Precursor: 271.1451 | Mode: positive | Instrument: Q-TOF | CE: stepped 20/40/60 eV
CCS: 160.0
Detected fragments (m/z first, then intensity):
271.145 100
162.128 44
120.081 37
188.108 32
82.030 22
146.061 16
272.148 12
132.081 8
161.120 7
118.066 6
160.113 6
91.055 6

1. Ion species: [M+H]+
2. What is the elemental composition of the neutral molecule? C16H18N2O2
3. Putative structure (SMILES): Cc1cccc2c1N(C(=O)Cc1ccon1)CCCC2
